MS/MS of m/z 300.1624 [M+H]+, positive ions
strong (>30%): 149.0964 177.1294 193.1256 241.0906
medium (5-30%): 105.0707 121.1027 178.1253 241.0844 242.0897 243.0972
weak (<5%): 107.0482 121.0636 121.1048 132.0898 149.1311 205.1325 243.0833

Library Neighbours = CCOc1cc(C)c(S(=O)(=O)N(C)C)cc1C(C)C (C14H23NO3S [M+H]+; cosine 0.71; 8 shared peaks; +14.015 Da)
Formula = C15H25NO3S
Smiles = CCOc1cc(C)c(S(=O)(=O)NC(C)C)cc1C(C)C
Instrument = Bruker timsTOF Pro 2
Collision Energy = 20 eV
Ccs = 245.7
